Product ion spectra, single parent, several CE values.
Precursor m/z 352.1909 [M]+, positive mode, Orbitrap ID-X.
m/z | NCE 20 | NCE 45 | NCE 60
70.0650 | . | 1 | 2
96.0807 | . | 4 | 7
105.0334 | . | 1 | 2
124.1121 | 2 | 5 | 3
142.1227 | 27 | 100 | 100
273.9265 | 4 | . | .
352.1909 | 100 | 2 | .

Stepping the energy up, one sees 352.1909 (C22H26NO3+) lose its lead to 142.1227 (C8H16NO+).
fragments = 142.1227 C8H16NO+
formula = C22H26NO3+
smiles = C(=O)(OC1C[N+]2(C)CCC1CC2)C(O)(c1ccccc1)c1ccccc1
